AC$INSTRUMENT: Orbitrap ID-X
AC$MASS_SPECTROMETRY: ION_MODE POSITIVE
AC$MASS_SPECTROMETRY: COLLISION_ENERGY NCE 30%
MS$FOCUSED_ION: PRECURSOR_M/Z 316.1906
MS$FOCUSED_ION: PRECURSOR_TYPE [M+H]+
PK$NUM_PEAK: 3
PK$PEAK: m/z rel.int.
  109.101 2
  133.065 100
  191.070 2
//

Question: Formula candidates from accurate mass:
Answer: C19H25NO3 (-0.4 ppm), C11H27ClFN5O2 (-1.3 ppm), C13H26N5O2P (+2.9 ppm), C14H28F3NOS (-3.3 ppm), C14H25F4NO2 (+3.7 ppm); 12 CHNOPSFCl formulas within 5 ppm
Question: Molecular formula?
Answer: C19H25NO3
Question: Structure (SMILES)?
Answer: C1(CCNC(=O)COC(=O)c2ccc(CC)cc2)=CCCCC1
